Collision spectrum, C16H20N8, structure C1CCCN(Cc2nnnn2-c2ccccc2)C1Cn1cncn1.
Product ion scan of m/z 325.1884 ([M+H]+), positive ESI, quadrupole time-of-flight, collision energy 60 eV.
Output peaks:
# above 30% of base peak
82.0652 [C5H8N+] 110.0970 [C7H12N+]
# 5-30%
77.0386 [C6H5+] 79.0542 [C6H7+] 81.0700 [C6H9+] 104.0500 131.0610 [C8H7N2+]
# below 5%
108.0549 [C5H6N3+]
CCS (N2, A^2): 177.1
